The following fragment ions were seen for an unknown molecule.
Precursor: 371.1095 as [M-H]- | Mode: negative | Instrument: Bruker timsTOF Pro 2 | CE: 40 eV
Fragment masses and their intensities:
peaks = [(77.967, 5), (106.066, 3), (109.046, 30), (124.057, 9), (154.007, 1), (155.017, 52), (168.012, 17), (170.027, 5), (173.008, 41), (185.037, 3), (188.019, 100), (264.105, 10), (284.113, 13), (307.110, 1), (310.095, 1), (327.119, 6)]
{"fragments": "188.019 C7H7FNO2S-, 173.008 C7H6FO2S-, 168.012 C7H6NO2S-, 155.017 C7H7O2S-, 109.046 C7H6F-", "formula": "C16H21FN2O5S", "smiles": "Cc1cc(C(=O)O)c(F)c(S(=O)(=O)N2CCCC(CC(N)=O)CC2)c1"}
